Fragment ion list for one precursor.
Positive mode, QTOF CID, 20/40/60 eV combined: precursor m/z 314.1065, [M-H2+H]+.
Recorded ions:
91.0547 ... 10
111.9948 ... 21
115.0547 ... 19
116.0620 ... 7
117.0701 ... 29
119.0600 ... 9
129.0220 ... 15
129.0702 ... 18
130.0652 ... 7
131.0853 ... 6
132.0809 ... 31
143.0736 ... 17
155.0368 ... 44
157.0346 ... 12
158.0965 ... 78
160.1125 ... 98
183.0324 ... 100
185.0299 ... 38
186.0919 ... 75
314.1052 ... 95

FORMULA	C17H18ClN3O
SMILES	CC(C(=O)Nc1ccc(Cl)cn1)N1CCc2ccccc2C1
